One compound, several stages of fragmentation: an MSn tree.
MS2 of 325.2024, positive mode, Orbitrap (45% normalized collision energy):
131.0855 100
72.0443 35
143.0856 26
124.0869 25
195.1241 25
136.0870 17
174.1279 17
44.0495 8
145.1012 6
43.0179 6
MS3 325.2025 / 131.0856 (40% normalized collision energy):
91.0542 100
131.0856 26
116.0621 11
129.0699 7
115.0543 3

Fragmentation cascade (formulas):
C19H25N4O+, minus C9H14N4O gives C10H11+
1. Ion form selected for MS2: [M+H]+
2. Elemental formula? C19H24N4O
3. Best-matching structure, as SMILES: CN(C(=O)Cn1nnc2c1CCCC2)C1CCCc2ccccc21
